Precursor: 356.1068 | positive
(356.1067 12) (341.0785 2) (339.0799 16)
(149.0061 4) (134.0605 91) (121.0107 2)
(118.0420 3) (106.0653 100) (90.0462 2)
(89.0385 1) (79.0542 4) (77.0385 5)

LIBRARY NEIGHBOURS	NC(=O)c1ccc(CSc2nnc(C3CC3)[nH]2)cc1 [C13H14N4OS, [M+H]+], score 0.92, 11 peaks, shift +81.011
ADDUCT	[M+H]+
NEUTRAL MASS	355.0991
FORMULA	C18H17N3O3S
PRECURSOR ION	C18H18N3O3S+
FRAGMENTS	339.0799 C18H15N2O3S+, 149.0061 C8H5OS+, 134.0605 C8H8NO+, 106.0653 C7H8N+, 79.0542 C6H7+, 77.0385 C6H5+
RDBE	12
SMILES	n1nc(-c2ccccc2OCC)oc1SCc1ccc(C(N)=O)cc1
INSTRUMENT	Bruker timsTOF Pro 2
COLLISION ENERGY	stepped 20/40/60 eV
CCS	174.2
